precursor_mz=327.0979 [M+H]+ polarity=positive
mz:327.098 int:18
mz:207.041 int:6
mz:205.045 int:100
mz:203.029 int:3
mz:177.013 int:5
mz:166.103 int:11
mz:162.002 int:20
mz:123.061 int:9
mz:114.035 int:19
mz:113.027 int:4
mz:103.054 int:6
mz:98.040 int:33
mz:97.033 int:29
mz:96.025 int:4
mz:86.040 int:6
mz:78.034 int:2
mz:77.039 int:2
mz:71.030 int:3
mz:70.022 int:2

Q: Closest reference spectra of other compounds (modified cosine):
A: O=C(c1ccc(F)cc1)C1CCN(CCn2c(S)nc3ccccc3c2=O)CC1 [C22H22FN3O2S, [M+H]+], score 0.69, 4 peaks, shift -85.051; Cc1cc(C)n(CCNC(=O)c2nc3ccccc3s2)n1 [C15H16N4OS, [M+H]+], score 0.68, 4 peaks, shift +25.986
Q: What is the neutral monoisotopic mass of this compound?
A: 326.0901
Q: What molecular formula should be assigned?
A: C15H16F2N2O2S
Q: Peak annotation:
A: 166.103 C10H13FN+; 162.002 C5H5FNO2S+; 98.040 C5H5FN+
Q: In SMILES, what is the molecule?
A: CCN(C(C)c1ccc(F)cc1)S(=O)(=O)c1cncc(F)c1
Q: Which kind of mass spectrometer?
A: Bruker timsTOF Pro 2
Q: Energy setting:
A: 20/40/60 eV combined
Q: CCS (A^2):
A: 165.5
